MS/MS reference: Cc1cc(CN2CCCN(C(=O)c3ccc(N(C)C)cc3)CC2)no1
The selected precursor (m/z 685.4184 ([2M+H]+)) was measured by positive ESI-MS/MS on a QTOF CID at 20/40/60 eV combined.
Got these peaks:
Ion m/z;rel. int.
148.0758;654
163.1239;156
311.1872;927
343.2131;999
